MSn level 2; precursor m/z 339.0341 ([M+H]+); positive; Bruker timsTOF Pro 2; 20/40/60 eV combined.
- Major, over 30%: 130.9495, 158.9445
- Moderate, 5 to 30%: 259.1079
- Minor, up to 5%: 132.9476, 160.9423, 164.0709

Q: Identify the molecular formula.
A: C14H15BrN2O3
Q: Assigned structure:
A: O=C(c1ccoc1)N1CCN(Cc2ccc(Br)o2)CC1
